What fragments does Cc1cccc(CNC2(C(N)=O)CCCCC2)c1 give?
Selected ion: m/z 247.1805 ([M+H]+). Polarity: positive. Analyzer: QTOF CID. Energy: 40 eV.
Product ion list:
m/z 202.1597: 2 [C14H20N+]; 105.0702: 100 [C8H9+]; 103.0545: 7 [C8H7+]; 79.0546: 10 [C6H7+]; 77.0388: 9 [C6H5+].
